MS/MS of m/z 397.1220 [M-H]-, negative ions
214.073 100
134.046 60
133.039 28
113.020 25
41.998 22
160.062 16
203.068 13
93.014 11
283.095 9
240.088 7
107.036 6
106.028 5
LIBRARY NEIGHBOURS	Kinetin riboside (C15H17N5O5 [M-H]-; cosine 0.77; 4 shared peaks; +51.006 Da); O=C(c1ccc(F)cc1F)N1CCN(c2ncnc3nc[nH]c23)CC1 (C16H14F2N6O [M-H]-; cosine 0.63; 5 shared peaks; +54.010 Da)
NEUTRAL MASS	398.1303
CANDIDATE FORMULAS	C23H23ClO4 (+2.0 ppm), C12H24FN6O4PS (-2.2 ppm), C19H16F2N6O2 (-2.5 ppm), C11H17F3N8O5 (+4.7 ppm); 84 CHNOPSFCl formulas within 5 ppm
FORMULA	C19H16F2N6O2
FRAGMENTS	214.073 C10H8N5O-; 134.046 C5H4N5-; 133.039 C5H3N5-
DIAGNOSTIC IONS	41.998 = cyanate
RDBE	14
GROUPS	amide; benzene ring; furan; pyrazole; pyrimidine; aryl fluoride
SMILES	c12ncnc(NCc3ccco3)c1cnn2CCNC(=O)c1ccc(F)cc1F
NAME	2,4-difluoro-N-(2-(4-((furan-2-ylmethyl)amino)-1H-pyrazolo(3,4-d)pyrimidin-1-yl)ethyl)benzamide
INSTRUMENT	Orbitrap ID-X
COLLISION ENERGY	45% (normalized)
